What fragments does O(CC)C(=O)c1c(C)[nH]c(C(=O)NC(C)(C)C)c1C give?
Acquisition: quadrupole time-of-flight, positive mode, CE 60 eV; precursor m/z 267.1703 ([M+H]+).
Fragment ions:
166.051 [0.96] [C8H8NO3+]
148.039 [0.63] [C8H6NO2+]
138.055 [0.06] [C7H8NO2+]
136.040 [0.10] [C7H6NO2+]
122.060 [0.43] [C7H8NO+]
120.044 [1.00] [C7H6NO+]
96.081 [0.27] [C6H10N+]
96.044 [0.05]
94.065 [0.97] [C6H8N+]
93.057 [0.18] [C6H7N+]
92.049 [0.55] [C6H6N+]
82.065 [0.17] [C5H8N+]
81.057 [0.50] [C5H7N+]
80.049 [0.55] [C5H6N+]
79.054 [0.06] [C6H7+]
79.018 [0.29]
77.039 [0.17] [C6H5+]
67.054 [0.15]
67.042 [0.07] [C4H5N+]
65.039 [0.26]
